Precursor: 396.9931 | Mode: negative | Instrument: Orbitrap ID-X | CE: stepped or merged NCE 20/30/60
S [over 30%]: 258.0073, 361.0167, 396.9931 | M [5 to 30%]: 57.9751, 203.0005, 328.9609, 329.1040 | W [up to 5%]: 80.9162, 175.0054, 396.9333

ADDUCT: [M-H]-
FORMULA: C15H12Cl2N4O3S
NEUTRAL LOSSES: ClH (hydrogen chloride) to 361.0167
GROUPS: amide; methoxy; benzene ring; aryl chloride
SMILES: COCc1nnc(NC(=O)c2c(-c3c(Cl)cccc3Cl)noc2C)s1
NAME: 3-(2,6-dichlorophenyl)-N-[5-(methoxymethyl)-1,3,4-thiadiazol-2-yl]-5-methyl-1,2-oxazole-4-carboxamide
